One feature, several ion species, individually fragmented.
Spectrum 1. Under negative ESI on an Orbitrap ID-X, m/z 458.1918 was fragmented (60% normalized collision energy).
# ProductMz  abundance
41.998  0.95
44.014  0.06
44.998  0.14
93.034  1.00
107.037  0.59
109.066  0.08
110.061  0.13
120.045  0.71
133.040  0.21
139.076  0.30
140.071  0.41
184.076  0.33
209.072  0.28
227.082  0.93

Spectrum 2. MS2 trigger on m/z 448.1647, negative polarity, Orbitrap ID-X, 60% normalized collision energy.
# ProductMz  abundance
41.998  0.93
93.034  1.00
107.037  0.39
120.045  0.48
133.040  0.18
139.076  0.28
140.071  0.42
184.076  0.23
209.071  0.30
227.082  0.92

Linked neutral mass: 413.1936 from 458.1918 as [M+HCOO]-; 413.1953 from 448.1647 as [M+Cl]-
Proposed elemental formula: C22H27N3O5. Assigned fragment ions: from the [M+Cl]- precursor, 227.082 C13H11N2O2-; 209.071 C13H9N2O-; 120.045 C7H6NO-; 93.034 C6H5O-; 41.998 CNO-. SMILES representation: O1CCC(C(CCO)NC(=O)Nc2ccc(Oc3ccccc3C(N)=O)cc2)CC1.
